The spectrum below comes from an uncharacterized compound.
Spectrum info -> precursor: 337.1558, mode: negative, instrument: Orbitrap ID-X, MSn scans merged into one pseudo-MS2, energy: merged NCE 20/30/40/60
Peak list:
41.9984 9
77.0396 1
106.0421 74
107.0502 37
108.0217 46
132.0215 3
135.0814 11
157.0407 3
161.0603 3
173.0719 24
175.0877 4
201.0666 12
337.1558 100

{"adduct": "[M-H]-", "formula": "C20H22N2O3", "smiles": "C(=O)(Cc1ccc(OCC)cc1)Nc1cccc(N2CCCC2=O)c1"}
